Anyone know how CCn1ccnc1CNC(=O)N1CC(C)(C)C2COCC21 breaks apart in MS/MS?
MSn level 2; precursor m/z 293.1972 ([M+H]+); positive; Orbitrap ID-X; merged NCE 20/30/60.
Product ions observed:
strong (>30%): 109.076 [C6H9N2+] 152.082 [C7H10N3O+]
medium (5-30%): 81.044 [C4H5N2+] 142.123 [C8H16NO+] 293.198 [C15H25N4O2+]
